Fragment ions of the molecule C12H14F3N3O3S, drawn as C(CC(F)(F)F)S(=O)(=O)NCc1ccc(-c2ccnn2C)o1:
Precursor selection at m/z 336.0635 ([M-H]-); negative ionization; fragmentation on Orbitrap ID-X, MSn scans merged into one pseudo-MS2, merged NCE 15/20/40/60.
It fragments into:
[41.0031,19] [61.9705,3] [63.9622,45] [64.9701,79] [79.9572,3] [82.9606,5] [105.0458,8] [147.0563,16] [150.0359,2] [176.0829,3] [178.0205,3] [195.0233,4] [222.0342,5] [240.0442,100] [316.0569,4] [336.0632,11]
